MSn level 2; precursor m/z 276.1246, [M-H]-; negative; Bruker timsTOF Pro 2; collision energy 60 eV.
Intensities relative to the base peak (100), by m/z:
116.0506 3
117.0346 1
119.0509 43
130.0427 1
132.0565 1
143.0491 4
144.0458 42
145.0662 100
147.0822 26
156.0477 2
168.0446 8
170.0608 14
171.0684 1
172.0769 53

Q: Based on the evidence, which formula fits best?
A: C15H19NO4
Q: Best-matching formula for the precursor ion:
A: C15H18NO4-
Q: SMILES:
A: COC(=O)CCNC(=O)c1cc2c(cc1O)CCCC2
